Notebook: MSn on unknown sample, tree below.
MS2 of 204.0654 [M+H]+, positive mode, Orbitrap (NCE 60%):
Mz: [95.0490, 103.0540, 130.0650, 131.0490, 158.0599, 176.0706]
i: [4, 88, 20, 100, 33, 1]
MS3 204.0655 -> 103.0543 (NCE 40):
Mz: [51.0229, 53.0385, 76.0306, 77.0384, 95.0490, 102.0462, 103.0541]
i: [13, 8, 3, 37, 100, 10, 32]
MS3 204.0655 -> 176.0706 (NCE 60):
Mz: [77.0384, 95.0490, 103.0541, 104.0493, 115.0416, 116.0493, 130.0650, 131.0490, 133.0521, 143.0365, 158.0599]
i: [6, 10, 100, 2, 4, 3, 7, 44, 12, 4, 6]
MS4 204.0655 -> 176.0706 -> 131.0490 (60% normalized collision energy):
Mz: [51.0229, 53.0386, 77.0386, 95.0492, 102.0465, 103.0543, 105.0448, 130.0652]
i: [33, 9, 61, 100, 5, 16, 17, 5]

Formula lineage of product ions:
C11H10NO3+ -(CO)-> C10H10NO2+ -(CH3NO)-> C9H7O+
1. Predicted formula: C11H9NO3
2. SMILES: O=C(O)Cc1cc2ccccc2c(=O)[nH]1
